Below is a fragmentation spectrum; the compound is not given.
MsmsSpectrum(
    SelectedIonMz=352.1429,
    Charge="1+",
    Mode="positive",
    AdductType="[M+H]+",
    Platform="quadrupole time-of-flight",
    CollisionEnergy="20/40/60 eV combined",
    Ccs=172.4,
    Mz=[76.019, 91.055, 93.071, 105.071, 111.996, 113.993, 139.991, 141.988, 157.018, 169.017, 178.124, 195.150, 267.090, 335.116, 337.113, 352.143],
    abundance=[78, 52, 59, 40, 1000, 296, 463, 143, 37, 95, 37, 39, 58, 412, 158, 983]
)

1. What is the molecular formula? C17H22ClN3O3
2. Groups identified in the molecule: amide; pyridine; piperidine; aryl chloride
3. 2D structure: NC(=O)C1CCOC1CC1CCN(C(=O)c2ncccc2Cl)CC1
